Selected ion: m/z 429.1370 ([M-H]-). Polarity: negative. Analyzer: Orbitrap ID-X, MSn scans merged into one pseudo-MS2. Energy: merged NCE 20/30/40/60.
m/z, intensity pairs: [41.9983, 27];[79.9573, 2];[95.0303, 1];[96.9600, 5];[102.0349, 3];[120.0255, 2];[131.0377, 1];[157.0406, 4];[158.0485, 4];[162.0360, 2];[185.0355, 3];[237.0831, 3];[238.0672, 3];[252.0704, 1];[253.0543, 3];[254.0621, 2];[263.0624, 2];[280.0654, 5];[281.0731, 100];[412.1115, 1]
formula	C24H19FN4O3
smiles	NC(=O)Nc1ccc(CNC(=O)c2ccccc2-c2ncc(-c3ccc(F)cc3)o2)cc1
